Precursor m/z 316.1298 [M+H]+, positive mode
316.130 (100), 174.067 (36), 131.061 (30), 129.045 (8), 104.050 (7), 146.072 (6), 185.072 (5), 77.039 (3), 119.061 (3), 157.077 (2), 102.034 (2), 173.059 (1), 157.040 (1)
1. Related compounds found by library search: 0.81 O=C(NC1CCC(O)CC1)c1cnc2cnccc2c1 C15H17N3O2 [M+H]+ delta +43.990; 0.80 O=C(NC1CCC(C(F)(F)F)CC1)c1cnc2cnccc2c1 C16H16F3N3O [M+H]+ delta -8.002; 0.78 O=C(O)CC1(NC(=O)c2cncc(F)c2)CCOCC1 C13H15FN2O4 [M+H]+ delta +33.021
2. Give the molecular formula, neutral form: C16H17N3O4
3. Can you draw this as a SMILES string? O=C(O)CC1(NC(=O)c2cnc3ccccc3n2)CCOCC1
4. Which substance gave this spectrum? 2-[4-(quinoxaline-2-amido)oxan-4-yl]acetic acid
5. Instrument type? Bruker timsTOF Pro 2
6. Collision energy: 20/40/60 eV combined
7. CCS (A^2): 177.4
